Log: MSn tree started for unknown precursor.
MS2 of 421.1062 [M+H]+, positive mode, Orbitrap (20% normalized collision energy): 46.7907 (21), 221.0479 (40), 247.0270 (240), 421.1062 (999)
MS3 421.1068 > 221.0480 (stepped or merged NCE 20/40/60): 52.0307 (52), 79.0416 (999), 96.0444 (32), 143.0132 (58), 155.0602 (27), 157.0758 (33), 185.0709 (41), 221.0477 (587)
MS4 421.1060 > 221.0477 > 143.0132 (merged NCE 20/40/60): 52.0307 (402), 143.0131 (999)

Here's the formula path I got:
C22H18ClN4O3+ -(C11H8N2O2)-> C11H10ClN2O+ -(C5H4N)-> C6H6ClNO+
{"formula": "C22H17ClN4O3", "smiles": "Cn1nc(CC(=O)Nc2ccc(Oc3ccncc3)c(Cl)c2)c2ccccc2c1=O"}
